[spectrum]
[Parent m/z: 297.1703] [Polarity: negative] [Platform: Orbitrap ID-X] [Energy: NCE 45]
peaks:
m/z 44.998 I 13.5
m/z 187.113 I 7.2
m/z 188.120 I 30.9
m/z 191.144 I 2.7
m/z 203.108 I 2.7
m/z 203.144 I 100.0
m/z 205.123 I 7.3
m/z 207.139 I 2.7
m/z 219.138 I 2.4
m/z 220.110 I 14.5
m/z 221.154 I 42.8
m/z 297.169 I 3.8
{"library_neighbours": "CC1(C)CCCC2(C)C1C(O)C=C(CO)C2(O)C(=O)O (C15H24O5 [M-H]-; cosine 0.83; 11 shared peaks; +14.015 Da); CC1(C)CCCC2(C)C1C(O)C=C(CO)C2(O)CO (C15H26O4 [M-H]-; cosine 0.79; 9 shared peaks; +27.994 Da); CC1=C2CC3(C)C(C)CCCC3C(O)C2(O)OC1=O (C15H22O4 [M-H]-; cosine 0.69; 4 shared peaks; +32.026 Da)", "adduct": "[M+HCOO]-", "formula": "C15H24O3", "precursor_ion": "C16H25O5-", "fragments": "221.154 C14H21O2-, 203.144 C14H19O-, 188.120 C13H16O-", "class": "Carbonyl compounds", "groups": "ketone; alcohol", "name": "2alpha,11-dihydroxy-6-oxodrim-7-ene", "smiles": "CC1=CC(=O)C2C(C)(C)CC(O)CC2(C)C1CO", "main_genus": "Aspergillus"}
